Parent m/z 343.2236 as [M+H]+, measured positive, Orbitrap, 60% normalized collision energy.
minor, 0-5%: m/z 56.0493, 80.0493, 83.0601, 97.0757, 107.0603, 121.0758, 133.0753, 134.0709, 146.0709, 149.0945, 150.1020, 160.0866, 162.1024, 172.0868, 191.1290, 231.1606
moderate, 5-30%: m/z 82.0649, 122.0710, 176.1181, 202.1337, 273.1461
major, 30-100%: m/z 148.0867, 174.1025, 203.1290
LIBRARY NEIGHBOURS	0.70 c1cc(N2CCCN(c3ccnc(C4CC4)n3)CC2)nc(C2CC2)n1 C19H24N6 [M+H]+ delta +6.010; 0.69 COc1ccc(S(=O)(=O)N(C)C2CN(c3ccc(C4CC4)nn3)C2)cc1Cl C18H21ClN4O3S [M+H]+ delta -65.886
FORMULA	C18H26N6O
FRAGMENTS	273.1461 C13H17N6O+; 203.1290 C11H15N4+; 202.1337 C12H16N3+; 176.1181 C10H14N3+; 174.1025 C10H12N3+; 148.0867 C8H10N3+; 122.0710 C6H8N3+; 82.0649 C5H8N+
SMILES	CC(C)c1noc(CN2CCN(c3cc(C4CCC4)ncn3)CC2)n1
